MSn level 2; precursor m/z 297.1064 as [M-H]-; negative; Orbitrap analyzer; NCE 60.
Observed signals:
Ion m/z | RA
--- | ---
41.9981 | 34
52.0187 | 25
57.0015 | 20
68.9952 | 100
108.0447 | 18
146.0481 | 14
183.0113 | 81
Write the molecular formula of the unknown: C11H17F3N2O4. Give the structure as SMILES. COC1(C(=O)O)CCN(C(=O)N(C)CC(F)(F)F)CC1.
